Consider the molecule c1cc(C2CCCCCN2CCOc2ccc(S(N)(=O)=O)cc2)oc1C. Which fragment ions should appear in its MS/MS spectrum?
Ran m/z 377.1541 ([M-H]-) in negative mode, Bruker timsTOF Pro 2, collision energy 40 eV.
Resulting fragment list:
| m/z | rel. int. | ion |
|---|---|---|
| 77.9650 | 3 | NO2S- |
| 107.0376 | 100 | C6H5NO- |
| 170.9994 | 92 | C6H5NO3S- |
| 172.0076 | 31 | C6H6NO3S- |
| 184.0062 | 3 | C7H6NO3S- |
| 377.1544 | 60 | C19H25N2O4S- |
Ion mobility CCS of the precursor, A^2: 196.2
